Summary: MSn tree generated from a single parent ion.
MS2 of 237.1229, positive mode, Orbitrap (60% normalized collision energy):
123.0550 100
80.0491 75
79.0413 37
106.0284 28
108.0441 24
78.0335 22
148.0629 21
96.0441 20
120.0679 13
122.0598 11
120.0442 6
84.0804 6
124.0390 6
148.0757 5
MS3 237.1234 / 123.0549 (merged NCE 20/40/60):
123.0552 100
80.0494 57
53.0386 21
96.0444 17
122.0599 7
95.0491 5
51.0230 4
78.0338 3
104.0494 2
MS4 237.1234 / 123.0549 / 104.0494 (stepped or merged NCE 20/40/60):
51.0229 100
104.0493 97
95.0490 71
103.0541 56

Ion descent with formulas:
C12H17N2O3+, minus C6H10O2 gives C6H7N2O+
Q: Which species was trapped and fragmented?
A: [M+H]+
Q: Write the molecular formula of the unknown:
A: C12H16N2O3
Q: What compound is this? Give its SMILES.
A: CC(C)C(C)(NC(=O)c1cccnc1)C(=O)O
